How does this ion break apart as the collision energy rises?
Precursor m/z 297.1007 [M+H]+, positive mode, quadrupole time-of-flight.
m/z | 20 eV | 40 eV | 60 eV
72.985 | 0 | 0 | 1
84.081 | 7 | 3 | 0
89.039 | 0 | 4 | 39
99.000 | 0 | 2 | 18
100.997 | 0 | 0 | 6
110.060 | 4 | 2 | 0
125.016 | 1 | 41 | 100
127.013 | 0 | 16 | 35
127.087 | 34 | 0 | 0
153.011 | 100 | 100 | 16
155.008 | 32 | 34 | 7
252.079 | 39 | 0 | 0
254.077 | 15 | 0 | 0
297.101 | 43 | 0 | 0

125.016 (C7H6Cl+) becomes the base peak at high energy, while 153.011 (C8H6ClO+) holds that role at low energy.
Q: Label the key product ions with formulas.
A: 252.079 C13H15ClNO2+; 153.011 C8H6ClO+; 127.087 C6H11N2O+; 125.016 C7H6Cl+; 89.039 C7H5+
Q: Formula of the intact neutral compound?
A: C14H17ClN2O3
Q: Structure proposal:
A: N1(C(=O)c2ccc(C)c(Cl)c2)CCCC(O)(C(N)=O)C1
Q: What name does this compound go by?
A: 1-(3-chloro-4-methylbenzoyl)-3-hydroxypiperidine-3-carboxamide
